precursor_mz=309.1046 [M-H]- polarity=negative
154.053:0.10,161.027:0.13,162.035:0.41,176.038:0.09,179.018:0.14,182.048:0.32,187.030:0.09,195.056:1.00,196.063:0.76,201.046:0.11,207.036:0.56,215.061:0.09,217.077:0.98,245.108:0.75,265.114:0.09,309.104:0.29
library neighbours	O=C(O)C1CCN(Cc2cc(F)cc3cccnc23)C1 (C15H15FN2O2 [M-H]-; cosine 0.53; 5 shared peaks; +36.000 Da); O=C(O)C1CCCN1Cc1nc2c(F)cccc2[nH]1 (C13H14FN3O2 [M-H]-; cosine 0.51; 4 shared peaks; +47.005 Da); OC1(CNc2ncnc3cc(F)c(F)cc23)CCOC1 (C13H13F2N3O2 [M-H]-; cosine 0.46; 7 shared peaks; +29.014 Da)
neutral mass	310.1129
candidate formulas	C9H18N4O8 (-1.9 ppm), C15H16F2N2O3 (-3.3 ppm), C10H22N4O3S2 (-4.7 ppm); 24 CHNOPSFCl formulas within 5 ppm
formula	C15H16F2N2O3
precursor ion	C15H15F2N2O3-
smiles	CCCNc1c(F)cc2c(=O)c(C(=O)O)cn(CC)c2c1F
instrument	Orbitrap ID-X, MSn scans merged into one pseudo-MS2
collision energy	stepped or merged NCE 20/30/40/60
